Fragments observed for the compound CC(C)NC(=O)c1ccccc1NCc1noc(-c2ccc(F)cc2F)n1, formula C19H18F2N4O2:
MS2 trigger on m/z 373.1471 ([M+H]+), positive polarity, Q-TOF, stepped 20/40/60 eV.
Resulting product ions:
x:141.0153 RelativeIntensity:100 / x:132.0448 RelativeIntensity:91 / x:191.1182 RelativeIntensity:47 / x:314.0738 RelativeIntensity:42 / x:77.0391 RelativeIntensity:17 / x:113.0201 RelativeIntensity:12 / x:105.0339 RelativeIntensity:11 / x:104.0498 RelativeIntensity:8
